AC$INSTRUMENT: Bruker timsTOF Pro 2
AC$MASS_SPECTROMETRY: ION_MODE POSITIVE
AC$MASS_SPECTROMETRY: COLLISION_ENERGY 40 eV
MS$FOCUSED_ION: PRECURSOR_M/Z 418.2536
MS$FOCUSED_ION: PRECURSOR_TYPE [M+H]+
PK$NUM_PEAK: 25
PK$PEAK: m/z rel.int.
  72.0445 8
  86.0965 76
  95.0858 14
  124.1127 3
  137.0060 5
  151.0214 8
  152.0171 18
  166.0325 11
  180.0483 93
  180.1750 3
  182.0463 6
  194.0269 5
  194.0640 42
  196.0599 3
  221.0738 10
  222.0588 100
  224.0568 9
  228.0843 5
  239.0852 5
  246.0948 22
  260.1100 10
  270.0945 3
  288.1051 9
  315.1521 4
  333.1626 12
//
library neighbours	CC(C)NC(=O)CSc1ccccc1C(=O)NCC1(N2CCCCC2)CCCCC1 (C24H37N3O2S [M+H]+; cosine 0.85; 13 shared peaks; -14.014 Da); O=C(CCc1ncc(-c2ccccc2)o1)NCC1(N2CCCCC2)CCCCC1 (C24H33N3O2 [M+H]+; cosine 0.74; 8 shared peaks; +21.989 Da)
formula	C23H35N3O2S
smiles	CN(C)C(=O)CSc1ccccc1C(=O)NCC1(N2CCCCC2)CCCCC1
name	2-{[(dimethylcarbamoyl)methyl]sulfanyl}-N-{[1-(piperidin-1-yl)cyclohexyl]methyl}benzamide
